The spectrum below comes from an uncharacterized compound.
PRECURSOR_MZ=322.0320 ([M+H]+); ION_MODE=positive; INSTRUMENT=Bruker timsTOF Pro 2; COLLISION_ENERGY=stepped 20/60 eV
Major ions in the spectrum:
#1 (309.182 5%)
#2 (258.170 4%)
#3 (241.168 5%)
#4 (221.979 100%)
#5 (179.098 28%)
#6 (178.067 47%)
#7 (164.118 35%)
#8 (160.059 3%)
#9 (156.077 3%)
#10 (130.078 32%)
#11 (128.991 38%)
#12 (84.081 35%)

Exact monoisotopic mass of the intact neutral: 321.0238. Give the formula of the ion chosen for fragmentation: C12H14ClFNO4S+. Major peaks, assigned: 221.979 C7H6ClFNO2S+; 128.991 C6H3ClF+; 84.081 C5H10N+. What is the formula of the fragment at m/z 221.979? C7H6ClFNO2S+. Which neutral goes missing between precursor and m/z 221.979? C5H8O2. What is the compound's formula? C12H13ClFNO4S. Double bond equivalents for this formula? 6. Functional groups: carboxylic acid, sulfonamide, benzene ring, aryl fluoride, aryl chloride. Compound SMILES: O=C(O)CN(CC1CC1)S(=O)(=O)c1ccc(F)c(Cl)c1.
